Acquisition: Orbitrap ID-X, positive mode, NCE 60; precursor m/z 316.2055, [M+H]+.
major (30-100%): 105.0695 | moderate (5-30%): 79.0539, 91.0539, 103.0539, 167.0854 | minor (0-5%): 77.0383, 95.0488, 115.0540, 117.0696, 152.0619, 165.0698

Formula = C23H25N
Name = fendiline
Smiles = CC(NCCC(c1ccccc1)c1ccccc1)c1ccccc1
